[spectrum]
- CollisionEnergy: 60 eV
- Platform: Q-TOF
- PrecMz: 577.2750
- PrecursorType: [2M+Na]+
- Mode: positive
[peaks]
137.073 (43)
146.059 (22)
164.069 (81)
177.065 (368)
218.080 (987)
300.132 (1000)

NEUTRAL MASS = 277.1426
FORMULA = C14H19N3O3
SMILES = Cc1cnn(CCC(=O)N2C3CCC2C(C(=O)O)C3)c1
